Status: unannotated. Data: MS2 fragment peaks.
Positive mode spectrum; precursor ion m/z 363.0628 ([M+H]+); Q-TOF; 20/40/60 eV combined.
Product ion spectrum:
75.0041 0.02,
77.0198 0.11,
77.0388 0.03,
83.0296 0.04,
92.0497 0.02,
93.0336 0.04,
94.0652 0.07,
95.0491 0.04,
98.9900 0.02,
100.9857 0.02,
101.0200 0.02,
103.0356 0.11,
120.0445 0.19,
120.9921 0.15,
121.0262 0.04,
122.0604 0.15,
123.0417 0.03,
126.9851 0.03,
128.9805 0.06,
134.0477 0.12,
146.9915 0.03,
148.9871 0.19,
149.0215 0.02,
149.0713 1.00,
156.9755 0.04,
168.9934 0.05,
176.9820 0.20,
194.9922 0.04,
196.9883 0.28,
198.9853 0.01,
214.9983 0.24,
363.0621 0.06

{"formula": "C14H13F3N2O4S", "smiles": "c1cccc(-c2noc(C3CS(=O)(=O)CC3C(F)(F)F)n2)c1OC"}
